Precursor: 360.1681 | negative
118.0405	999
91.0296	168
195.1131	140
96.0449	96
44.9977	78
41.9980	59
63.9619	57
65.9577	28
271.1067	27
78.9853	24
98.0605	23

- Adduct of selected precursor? [M+HCOO]-
- Candidate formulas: C16H21N5O2 (+1.2 ppm), C13H22FN5O3 (-2.4 ppm), C13H25ClF3N3 (+3.1 ppm); 11 CHNOPSFCl formulas within 5 ppm
- Which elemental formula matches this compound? C16H21N5O2
- Structure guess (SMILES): CC(C)C(NC(=O)C1CCCC(=O)N1)c1nnc2ccccn12
- Which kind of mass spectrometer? Orbitrap ID-X
- Which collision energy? 60% (normalized)
